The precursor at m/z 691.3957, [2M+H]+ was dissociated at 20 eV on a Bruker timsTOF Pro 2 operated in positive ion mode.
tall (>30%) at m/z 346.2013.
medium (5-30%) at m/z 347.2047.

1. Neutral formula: C20H27NO4
2. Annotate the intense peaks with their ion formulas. 346.2013 C20H28NO4+
